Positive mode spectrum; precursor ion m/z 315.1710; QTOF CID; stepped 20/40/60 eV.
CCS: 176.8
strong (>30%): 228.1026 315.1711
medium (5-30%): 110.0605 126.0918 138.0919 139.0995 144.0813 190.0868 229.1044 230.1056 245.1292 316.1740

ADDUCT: [M+H]+
NEUTRAL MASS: 314.1630
FORMULA: C18H22N2O3
RDBE: 9
GROUPS: carboxylic acid, aniline nitrogen, benzene ring
SMILES: CCCc1nc(C)c(CN2CCCc3c(C(=O)O)cccc32)o1
